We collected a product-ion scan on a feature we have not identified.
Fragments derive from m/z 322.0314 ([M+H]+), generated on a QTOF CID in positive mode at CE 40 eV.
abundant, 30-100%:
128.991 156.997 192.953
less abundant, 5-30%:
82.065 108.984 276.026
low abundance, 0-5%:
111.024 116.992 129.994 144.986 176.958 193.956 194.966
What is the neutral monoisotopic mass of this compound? 321.0238
The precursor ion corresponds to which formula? C12H14ClFNO4S+
Base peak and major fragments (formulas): 276.026 C11H12ClFNO2S+; 192.953 C6H3ClFO2S+; 128.991 C6H3ClF+; 108.984 C6H2Cl+; 82.065 C5H8N+
The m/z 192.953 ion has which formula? C6H3ClFO2S+
Can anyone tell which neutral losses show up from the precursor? CH2O2 (formic acid (or H2O + CO)) to 276.026
Chemical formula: C12H13ClFNO4S
DBE: 6
Structural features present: carboxylic acid; sulfonamide; benzene ring; pyrrolidine; aryl fluoride; aryl chloride
Structure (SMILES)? CC1(C(=O)O)CCN(S(=O)(=O)c2cc(F)ccc2Cl)C1
What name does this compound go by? 1-(2-chloro-5-fluorobenzenesulfonyl)-3-methylpyrrolidine-3-carboxylic acid
